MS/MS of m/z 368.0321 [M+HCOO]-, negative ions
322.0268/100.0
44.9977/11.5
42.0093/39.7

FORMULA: C13H11Cl2N5O
FRAGMENTS: 322.0268 C13H10Cl2N5O-
RDBE: 10
SMILES: Cn1nnnc1NCc1ccc(-c2ccc(Cl)cc2Cl)o1
INSTRUMENT: Orbitrap ID-X
COLLISION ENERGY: merged NCE 15/20/60
